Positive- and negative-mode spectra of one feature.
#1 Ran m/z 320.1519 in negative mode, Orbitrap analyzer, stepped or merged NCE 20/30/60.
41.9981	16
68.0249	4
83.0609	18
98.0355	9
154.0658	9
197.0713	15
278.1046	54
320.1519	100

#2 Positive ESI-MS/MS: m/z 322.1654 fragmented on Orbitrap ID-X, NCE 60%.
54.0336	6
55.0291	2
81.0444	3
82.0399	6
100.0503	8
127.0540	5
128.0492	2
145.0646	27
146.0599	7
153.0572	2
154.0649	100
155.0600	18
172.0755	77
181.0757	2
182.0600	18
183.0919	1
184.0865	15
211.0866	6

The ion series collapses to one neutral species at 321.1592 from 320.1519 as [M-H]-; 321.1581 from 322.1654 as [M+H]+.
1. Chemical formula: C18H19N5O
2. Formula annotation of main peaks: from the [M+H]+ precursor, 211.0866 C13H11N2O+, 182.0600 C12H8NO+, 154.0649 C11H8N+, 82.0399 C3H4N3+, 81.0444 C4H5N2+
3. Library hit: 5-phenyl-N-{[1-(propan-2-yl)-1H-1,2,4-triazol-5-yl]methyl}pyridine-3-carboxamide
4. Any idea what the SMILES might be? CC(C)n1ncnc1CNC(=O)c1cncc(-c2ccccc2)c1
